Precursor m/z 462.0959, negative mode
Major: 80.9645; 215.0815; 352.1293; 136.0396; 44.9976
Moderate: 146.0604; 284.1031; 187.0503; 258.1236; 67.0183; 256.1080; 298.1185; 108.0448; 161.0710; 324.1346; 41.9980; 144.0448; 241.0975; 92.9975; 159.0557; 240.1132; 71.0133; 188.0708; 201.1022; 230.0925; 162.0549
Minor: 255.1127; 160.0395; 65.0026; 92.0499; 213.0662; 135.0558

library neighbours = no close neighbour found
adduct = [M+HCOO]-
formula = C19H19N3O6S
smiles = C(=O)(c1cccc(N2C(=O)CCS2(=O)=O)c1)N1CCN(C(=O)c2ccco2)CC1
instrument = Orbitrap ID-X
collision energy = NCE 60
